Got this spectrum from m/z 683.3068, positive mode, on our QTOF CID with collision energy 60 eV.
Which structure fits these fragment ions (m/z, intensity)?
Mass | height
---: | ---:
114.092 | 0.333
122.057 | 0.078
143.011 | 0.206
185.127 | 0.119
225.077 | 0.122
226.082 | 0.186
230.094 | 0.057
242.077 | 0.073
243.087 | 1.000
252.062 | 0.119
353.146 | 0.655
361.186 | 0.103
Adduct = [2M+Na]+
Neutral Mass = 330.1580
Formula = C18H22N2O4
Precursor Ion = C36H44N4NaO8+
Smiles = Cc1noc(C)c1COc1ccccc1C(=O)N1CCC(C)(O)C1
